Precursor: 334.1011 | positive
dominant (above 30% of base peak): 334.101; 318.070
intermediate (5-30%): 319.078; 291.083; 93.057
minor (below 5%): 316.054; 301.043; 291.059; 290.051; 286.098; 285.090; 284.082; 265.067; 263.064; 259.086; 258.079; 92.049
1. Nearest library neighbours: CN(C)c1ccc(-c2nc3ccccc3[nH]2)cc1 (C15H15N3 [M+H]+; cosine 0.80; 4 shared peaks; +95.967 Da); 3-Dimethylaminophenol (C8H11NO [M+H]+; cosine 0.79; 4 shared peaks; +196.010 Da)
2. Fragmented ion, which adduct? [M+H]+
3. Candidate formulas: C19H15N3OS (+0.7 ppm), C18H17ClFNO2 (+1.9 ppm), C10H24ClN3O3S2 (-2.8 ppm); 38 CHNOPSFCl formulas within 5 ppm
4. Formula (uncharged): C19H15N3OS
5. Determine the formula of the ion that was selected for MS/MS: C19H16N3OS+
6. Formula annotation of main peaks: 319.078 C18H13N3OS+, 318.070 C18H12N3OS+, 291.059 C17H11N2OS+, 93.057 C6H7N+
7. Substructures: methoxy; nitrile; thioether; benzene ring; pyridine
8. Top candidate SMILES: COc1ccccc1-c1ccc(C#N)c(SCc2ccncc2)n1
9. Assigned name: 6-(2-methoxyphenyl)-2-[(4-pyridinylmethyl)sulfanyl]nicotinonitrile
10. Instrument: Orbitrap ID-X, MSn scans merged into one pseudo-MS2
11. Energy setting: merged NCE 20/40/45/60
